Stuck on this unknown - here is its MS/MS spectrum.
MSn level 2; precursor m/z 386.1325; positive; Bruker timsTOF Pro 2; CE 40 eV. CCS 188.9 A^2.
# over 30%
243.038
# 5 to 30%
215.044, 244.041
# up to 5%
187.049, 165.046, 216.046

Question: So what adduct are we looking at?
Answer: [M+H]+
Question: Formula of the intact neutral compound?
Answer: C17H18F3N3O4
Question: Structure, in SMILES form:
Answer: O=C(c1ccc2c(c1)[nH]c(=O)n2CC(F)(F)F)N1CCOC(C2(O)CC2)C1
